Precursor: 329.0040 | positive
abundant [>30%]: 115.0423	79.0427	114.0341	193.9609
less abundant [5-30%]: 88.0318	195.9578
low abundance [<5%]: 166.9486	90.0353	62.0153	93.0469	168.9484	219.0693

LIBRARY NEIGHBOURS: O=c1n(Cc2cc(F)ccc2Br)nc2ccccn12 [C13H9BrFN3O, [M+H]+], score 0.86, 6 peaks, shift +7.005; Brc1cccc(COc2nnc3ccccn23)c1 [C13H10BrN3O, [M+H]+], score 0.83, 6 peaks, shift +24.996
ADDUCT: [M+H]+
FORMULA: C14H9BrN4O
GROUPS: nitrile, benzene ring, pyridine, aryl bromide
SMILES: N#Cc1ccc(Br)c(Cn2nc3ccccn3c2=O)c1
INSTRUMENT: Bruker timsTOF Pro 2
COLLISION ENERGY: 60 eV
